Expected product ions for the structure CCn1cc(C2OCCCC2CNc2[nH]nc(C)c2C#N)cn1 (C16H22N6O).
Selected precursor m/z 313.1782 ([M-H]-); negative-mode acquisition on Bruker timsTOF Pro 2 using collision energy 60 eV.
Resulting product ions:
>30%: 120.045. 5-30%: 106.041, 133.052. <5%: 65.016, 119.035, 121.056, 131.036.
Ion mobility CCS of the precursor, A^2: 178.8
